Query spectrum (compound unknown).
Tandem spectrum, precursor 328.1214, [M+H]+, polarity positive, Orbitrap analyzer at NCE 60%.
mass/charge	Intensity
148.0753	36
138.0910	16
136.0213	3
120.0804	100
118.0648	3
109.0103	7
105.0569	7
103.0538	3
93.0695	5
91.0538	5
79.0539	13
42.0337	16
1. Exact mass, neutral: 327.1154
2. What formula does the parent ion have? C16H18N5OS+
3. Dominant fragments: 148.0753 C9H10NO+; 120.0804 C8H10N+; 105.0569 C7H7N+; 79.0539 C6H7+; 42.0337 C2H4N+
4. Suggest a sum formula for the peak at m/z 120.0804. C8H10N+
5. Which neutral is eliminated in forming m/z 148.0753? C7H8N4S
6. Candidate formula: C16H17N5OS
7. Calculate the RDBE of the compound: 11
8. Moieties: amide, aniline nitrogen, benzene ring, thiophene
9. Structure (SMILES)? n1nc(CNC(=O)c2cccc(N(C)C)c2)cn1-c1ccsc1
